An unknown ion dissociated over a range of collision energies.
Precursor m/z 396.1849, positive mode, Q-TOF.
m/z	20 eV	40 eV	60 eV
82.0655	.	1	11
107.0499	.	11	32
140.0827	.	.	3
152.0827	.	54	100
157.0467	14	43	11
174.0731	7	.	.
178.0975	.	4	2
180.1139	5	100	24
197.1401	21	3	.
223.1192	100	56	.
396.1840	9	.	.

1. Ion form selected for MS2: [M+H]+
2. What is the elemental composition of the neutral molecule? C18H23F2N5O3
3. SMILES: C1CCCn2c1nn(CCCNC(=O)NCc1ccc(OC(F)F)cc1)c2=O
